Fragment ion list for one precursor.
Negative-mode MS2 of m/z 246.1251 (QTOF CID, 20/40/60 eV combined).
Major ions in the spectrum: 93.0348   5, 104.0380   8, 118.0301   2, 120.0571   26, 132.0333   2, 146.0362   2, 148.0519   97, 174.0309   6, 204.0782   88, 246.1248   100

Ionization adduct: [M-H]-. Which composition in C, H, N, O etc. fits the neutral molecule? C13H17N3O2. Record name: N-[3-(furan-2-yl)-1-(propan-2-yl)-1H-pyrazol-5-yl]propanamide. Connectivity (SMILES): CCC(=O)Nc1cc(-c2ccco2)nn1C(C)C.
